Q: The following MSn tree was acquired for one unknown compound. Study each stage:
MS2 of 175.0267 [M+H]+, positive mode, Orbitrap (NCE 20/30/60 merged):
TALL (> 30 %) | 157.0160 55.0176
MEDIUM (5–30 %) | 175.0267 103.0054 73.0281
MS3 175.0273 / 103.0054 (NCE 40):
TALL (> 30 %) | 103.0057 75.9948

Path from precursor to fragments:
C6H8ClN2O2+, minus C3H4O2 gives C3H4ClN2+
Question: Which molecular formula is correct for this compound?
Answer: C6H7ClN2O2
Question: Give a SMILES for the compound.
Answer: O=C(O)CCn1cc(Cl)cn1
Question: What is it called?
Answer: 3-(4-chloro-1H-pyrazol-1-yl)propanoic acid
